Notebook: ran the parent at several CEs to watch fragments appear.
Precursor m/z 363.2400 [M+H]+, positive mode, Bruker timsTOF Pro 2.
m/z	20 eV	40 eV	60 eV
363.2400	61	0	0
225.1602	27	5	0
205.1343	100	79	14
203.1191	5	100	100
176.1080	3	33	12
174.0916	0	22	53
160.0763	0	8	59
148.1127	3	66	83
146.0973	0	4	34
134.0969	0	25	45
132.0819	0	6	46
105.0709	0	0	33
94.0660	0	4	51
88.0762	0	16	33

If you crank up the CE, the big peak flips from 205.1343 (C12H17N2O+) to 203.1191 (C12H15N2O+).
FORMULA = C19H30N4O3
NAME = N,1-dimethyl-5-{1-[3-(morpholin-4-yl)-3-oxopropyl]piperidin-2-yl}-1H-pyrrole-2-carboxamide
SMILES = CNC(=O)c1ccc(C2CCCCN2CCC(=O)N2CCOCC2)n1C
